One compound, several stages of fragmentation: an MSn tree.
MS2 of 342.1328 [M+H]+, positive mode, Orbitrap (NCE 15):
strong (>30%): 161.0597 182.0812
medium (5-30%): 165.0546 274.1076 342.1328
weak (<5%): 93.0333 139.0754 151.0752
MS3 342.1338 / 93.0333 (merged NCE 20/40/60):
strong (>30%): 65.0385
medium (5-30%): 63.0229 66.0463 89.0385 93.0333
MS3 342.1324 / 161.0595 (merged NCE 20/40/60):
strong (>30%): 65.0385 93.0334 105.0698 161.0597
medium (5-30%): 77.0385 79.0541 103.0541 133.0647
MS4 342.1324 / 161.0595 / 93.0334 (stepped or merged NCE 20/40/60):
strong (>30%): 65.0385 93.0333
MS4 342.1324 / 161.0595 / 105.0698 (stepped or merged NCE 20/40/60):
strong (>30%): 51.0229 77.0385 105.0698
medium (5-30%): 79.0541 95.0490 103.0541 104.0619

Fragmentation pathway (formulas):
C19H20NO5+, minus C13H15NO4 gives C6H5O+
C19H20NO5+, minus C9H11NO3 gives C10H9O2+, minus C4H4O gives C6H5O+
C19H20NO5+, minus C9H11NO3 gives C10H9O2+, minus C2O2 gives C8H9+
Formula: C19H19NO5
Smiles: COc1cc(OC)cc(C(=O)NCC(c2ccco2)c2ccco2)c1
